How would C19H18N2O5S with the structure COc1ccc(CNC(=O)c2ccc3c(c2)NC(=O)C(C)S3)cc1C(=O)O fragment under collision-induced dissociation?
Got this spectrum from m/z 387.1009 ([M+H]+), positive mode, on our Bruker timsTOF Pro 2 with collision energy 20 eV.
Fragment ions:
165.0555|100
369.0915|48
206.0275|16
387.1015|8
135.0448|4
153.0557|4
